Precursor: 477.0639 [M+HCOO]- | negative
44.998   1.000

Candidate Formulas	C19H17ClN4O4S (-0.5 ppm), C19H14ClF5N2O2 (-1.6 ppm), C12H23ClF2O10S (-2.7 ppm), C22H15F3O4S (+3.2 ppm), C18H22Cl2N2O4S (-4.7 ppm); 168 CHNOPSFCl formulas within 5 ppm
Formula	C19H17ClN4O4S
Precursor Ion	C20H18ClN4O6S-
Smiles	COc1ccc(Cl)cc1S(=O)(=O)N1CC(n2nc(-c3ccncc3)ccc2=O)C1
Instrument	Orbitrap ID-X
Collision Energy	15% (normalized)
